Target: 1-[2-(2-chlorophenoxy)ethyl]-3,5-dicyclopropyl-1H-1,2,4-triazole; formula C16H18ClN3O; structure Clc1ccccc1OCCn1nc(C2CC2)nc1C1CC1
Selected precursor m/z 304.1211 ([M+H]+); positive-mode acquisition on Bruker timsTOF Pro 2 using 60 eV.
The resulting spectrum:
# INTENSE (over 30%)
91.0552 [C7H7+], 111.0002 [C6H4Cl+], 134.0720 [C7H8N3+], 148.0876 [C8H10N3+], 162.1034 [C9H12N3+], 176.1193
# MODERATE (5 to 30%)
68.0510, 78.0353, 81.0459, 95.0615, 120.0573, 122.0723, 123.0798 [C8H11O+], 150.1034 [C8H12N3+], 160.0878 [C9H10N3+]
Collision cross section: 169.3
